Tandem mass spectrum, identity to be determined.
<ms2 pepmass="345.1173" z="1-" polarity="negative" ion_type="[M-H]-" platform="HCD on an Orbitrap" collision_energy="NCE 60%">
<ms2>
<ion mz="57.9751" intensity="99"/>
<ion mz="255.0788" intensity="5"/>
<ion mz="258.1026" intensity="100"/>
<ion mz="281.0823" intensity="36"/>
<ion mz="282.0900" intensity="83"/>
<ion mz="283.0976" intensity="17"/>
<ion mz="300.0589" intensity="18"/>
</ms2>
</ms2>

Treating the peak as [M-H]- leaves a neutral of 345.1173 + 1.0073 = 346.1246 Da.
We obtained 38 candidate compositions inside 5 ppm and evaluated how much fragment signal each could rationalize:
C10H16F2N10S -0.7 ppm, 100%
C13H28Cl2N2O2S -0.8 ppm, 100%
C12H19F5N4S -1.4 ppm, 100%
C20H18N4S -1.9 ppm, 100%
C9H20F2N6O4S +3.2 ppm, 94%
Rather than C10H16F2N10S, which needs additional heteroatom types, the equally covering C20H18N4S is selected (-1.9 ppm, RDBE 14).
Product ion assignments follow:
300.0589 C18H10N3S-, loss of dimethylamine or ethylamine (C2H7N)
258.1026 C17H12N3-, loss of C3H5NS
57.9751 CNS-, loss of C19H17N3
Structural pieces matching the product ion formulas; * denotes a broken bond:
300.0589 *C(=S)Nc1ccc(-c2nccc3c2[nH]c2ccccc23)cc1
258.1026 *Nc1ccc(-c2nccc3c2[nH]c2ccccc23)cc1
The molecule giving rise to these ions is CCNC(=S)Nc1ccc(-c2nccc3c2[nH]c2ccccc23)cc1 (C20H18N4S).
